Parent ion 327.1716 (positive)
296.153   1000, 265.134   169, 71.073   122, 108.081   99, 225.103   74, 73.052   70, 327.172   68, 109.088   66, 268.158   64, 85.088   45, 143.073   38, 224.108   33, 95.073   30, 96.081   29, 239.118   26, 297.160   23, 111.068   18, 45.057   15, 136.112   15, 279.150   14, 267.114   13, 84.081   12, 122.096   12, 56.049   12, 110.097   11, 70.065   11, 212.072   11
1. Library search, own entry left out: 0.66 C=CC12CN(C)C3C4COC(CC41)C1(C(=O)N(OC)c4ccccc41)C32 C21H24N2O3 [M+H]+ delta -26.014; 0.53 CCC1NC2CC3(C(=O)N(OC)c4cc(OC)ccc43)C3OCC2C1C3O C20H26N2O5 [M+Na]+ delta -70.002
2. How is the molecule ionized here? [M+H]+
3. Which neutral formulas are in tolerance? C10H24FN6O3P (+3.6 ppm), C19H22N2O3 (+3.9 ppm), C19H22F4 (-4.4 ppm), C14H28FO5P (-4.6 ppm); 20 CHNOPSFCl formulas within 5 ppm
4. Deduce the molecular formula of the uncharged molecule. C19H22N2O3
5. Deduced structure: CCC1=NC2CC3(C(=O)N(OC)c4ccccc43)C3CC1C2CO3
6. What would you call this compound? Humantenmine
7. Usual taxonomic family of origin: Gelsemiaceae
8. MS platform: Orbitrap ID-X
9. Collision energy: 30% (normalized)
